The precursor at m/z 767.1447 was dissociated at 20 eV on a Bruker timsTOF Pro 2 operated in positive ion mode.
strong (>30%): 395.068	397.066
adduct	[2M+Na]+
formula	C18H14ClFN4O2
